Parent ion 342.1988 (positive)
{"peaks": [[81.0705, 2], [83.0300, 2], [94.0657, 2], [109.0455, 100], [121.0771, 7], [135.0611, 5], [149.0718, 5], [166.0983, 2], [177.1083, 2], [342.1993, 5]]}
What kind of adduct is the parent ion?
[M+H]+
Calc. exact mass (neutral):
341.1903
Formula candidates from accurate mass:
C17H25F2N3O2 (+0.1 ppm), C12H31N5O2S2 (-1.2 ppm), C14H32ClN3O2S (+3.4 ppm), C20H24FN3O (+3.5 ppm), C16H33Cl2NO2 (+7.9 ppm); 30 CHNOPSFCl formulas within 10 ppm
Chemical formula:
C20H24FN3O
Which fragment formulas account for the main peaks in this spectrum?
149.0718 C8H9N2O+; 135.0611 C9H8F+; 109.0455 C7H6F+
Are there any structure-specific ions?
109.0455 = fluorobenzyl
Structure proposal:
c1c(C2CC2C(=O)NC(c2ccc(F)cc2)C2CCCC2)cnn1C
Instrument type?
Bruker timsTOF Pro 2
Collision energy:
40 eV
Collision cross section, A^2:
188.8
